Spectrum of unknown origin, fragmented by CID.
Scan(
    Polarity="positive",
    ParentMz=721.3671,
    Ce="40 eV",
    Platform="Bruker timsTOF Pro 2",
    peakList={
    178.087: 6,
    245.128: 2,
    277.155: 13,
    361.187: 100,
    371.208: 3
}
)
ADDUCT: [2M+H]+
FORMULA: C18H24N4O4
SMILES: COC1CC(c2nnc(C)o2)N(C(=O)c2cc(O)nc(CC(C)C)c2)C1
